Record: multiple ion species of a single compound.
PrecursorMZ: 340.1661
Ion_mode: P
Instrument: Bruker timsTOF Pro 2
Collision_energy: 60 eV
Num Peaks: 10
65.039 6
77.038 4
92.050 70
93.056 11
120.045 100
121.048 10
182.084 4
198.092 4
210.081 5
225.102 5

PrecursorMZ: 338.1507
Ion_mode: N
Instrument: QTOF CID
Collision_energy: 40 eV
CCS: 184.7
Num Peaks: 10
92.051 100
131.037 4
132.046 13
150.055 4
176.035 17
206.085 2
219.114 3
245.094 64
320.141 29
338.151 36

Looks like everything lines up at 339.1588 from 340.1661 as [M+H]+, 339.1580 from 338.1507 as [M-H]- neutral.
Formula: C19H21N3O3
Fragments: from the [M+H]+ precursor, 225.102 C14H13N2O+, 210.081 C13H10N2O+, 182.084 C12H10N2+, 120.045 C7H6NO+, 92.050 C6H6N+
Name: 4-methyl-N-[2-methyl-5-(morpholine-4-carbonyl)phenyl]pyridine-3-carboxamide
Smiles: N1(C(=O)c2ccc(C)c(NC(=O)c3cnccc3C)c2)CCOCC1
